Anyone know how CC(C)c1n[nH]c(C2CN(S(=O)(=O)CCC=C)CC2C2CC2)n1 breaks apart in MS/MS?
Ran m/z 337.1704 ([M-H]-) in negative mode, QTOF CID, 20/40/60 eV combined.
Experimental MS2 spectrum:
Peak m/z | Int. (%)
160.0882 | 6
174.1036 | 3
176.1192 | 24
190.1346 | 2
219.1617 | 100
337.1695 | 29
